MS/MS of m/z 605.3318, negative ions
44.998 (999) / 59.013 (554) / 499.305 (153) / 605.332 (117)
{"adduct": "[M+HCOO]-", "formula": "C32H48O8", "diagnostic_ions": "59.013 = acetate or sugar cross-ring ion", "smiles": "CC(=O)OC(C)(C)C=CC(=O)C(C)(O)C1C(O)CC2(C)C3CC=C4C(CC(O)C(O)C4(C)C)C3(C)C(=O)CC12C", "name": "CUCURBITACIN Q1", "instrument": "Orbitrap ID-X", "collision_energy": "NCE 20"}
